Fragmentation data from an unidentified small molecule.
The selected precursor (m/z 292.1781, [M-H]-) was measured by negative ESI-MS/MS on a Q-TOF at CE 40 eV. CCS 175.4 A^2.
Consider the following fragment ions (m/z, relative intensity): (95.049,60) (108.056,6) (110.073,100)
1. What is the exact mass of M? 293.1852
2. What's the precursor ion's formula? C14H22N5O2-
3. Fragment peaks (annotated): 110.073 C5H8N3-; 108.056 C5H6N3-; 95.049 C6H7O-
4. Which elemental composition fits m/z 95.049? C6H7O-
5. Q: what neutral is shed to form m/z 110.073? C9H14N2O2
6. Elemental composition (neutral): C14H23N5O2
7. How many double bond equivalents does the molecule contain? 6
8. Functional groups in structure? lactam, urea, pyrazole
9. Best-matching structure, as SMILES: Cc1cc(NC(=O)NCCN2CCCCCC2=O)n(C)n1
